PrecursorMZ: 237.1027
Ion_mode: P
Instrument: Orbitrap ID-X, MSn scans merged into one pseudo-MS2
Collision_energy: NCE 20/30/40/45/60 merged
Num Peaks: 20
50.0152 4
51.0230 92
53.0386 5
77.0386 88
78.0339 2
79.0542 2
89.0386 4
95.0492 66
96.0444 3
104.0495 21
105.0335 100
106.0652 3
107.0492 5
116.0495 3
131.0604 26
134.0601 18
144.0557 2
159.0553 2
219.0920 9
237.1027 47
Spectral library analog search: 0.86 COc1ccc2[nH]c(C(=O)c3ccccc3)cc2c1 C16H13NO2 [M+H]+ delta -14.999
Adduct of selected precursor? [M+H]+
Formula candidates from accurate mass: C7H14ClFN6 (+0.7 ppm), C15H12N2O (+2.0 ppm), C12H13FN2O2 (-2.9 ppm); 5 CHNOPSFCl formulas within 5 ppm
Candidate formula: C15H12N2O
Molecule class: Indoles
Resolved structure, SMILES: O=C(Nc1ccc2[nH]ccc2c1)c1ccccc1
Q: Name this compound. N-(1H-indol-5-yl)benzamide
